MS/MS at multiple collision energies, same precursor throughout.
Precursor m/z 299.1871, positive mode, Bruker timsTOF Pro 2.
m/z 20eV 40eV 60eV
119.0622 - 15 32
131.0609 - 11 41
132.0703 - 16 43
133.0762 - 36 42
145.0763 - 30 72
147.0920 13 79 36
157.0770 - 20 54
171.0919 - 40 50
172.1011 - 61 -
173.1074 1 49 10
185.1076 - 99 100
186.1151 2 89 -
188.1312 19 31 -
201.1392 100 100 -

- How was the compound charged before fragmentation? [M+H-NH3]+
- Give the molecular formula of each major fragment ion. 147.0920 C9H11N2+, 145.0763 C9H9N2+, 133.0762 C8H9N2+, 132.0703 C8H8N2+, 131.0609 C8H7N2+, 119.0622 C7H7N2+
- What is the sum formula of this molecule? C17H25N5O
- SMILES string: Cc1n[nH]c(C)c1CC(=O)Nc1cc(C2CCCCC2)nn1C
